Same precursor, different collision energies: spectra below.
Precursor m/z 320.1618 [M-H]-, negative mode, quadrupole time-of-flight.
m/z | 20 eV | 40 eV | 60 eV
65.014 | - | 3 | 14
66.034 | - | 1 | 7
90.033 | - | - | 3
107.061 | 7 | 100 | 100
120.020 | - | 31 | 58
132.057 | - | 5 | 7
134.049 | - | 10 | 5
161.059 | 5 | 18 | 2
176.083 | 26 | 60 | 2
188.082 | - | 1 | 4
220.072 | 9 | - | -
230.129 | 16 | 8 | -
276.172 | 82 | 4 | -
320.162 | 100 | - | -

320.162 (C16H22N3O4-) is most intense at low collision energy but is overtaken by 107.061 (C6H7N2-) at high collision energy.
1. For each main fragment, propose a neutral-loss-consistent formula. 276.172 C15H22N3O2-, 230.129 C13H16N3O-, 176.083 C9H10N3O-, 134.049 C7H6N2O-, 120.020 C5H2N3O-, 107.061 C6H7N2-, 65.014 C3HN2-
2. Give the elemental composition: C16H23N3O4
3. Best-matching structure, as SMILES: C(=O)(NC1(C(=O)O)CC(OCC)C1(C)C)c1cc(C2CC2)[nH]n1
